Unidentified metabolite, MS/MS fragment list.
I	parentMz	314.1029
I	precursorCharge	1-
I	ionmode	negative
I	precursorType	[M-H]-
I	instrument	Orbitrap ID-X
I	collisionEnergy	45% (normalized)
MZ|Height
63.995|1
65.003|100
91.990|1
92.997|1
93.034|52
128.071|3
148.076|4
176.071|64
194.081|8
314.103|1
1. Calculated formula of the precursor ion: C17H16NO5-
2. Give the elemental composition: C17H17NO5
3. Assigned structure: OC(=O)C1CCN(C(=O)c2ccc(Oc3ccccc3)o2)CC1
